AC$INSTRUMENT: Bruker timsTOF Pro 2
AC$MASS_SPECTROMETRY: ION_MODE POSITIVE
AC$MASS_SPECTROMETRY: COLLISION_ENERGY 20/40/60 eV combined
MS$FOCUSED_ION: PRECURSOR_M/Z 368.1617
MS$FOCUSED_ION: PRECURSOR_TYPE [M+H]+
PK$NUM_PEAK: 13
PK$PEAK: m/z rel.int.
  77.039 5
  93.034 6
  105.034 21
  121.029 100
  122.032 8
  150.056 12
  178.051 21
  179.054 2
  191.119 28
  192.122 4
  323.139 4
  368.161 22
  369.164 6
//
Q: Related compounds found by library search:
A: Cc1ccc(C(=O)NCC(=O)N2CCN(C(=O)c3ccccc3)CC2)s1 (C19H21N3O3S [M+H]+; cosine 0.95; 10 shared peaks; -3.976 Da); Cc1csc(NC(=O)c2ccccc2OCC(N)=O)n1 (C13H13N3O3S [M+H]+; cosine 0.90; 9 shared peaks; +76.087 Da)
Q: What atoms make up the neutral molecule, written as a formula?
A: C20H21N3O4
Q: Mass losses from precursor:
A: CH3NO (formamide (or NH3 + CO)) to 323.139
Q: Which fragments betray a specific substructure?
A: 105.034 = benzoyl; 77.039 = phenyl
Q: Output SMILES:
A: NC(=O)COc1ccccc1C(=O)N1CCN(C(=O)c2ccccc2)CC1
